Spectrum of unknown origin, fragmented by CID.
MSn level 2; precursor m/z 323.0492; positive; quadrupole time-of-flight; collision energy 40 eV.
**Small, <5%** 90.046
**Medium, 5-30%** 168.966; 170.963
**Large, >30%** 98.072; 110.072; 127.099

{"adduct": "[M+H]+", "formula": "C13H15BrN4O", "groups": "amide; benzene ring; aryl bromide", "smiles": "n1(C)c(C)nnc1CNC(=O)Cc1cccc(Br)c1"}
